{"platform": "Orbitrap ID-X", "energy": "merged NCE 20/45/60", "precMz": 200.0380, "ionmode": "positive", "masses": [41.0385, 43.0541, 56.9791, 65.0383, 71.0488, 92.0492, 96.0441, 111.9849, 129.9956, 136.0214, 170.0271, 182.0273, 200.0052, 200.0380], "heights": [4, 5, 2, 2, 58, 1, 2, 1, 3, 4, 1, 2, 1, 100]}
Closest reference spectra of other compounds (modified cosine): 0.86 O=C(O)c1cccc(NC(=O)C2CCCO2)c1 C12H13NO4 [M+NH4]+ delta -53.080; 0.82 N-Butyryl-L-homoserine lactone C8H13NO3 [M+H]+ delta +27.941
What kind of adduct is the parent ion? [M+H]+
Anyone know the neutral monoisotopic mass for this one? 199.0303
Provide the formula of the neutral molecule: C8H9NO3S
Predicted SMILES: O=C(O)c1csc(C2CCCO2)n1
Title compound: 2-(oxolan-2-yl)-1,3-thiazole-4-carboxylic acid
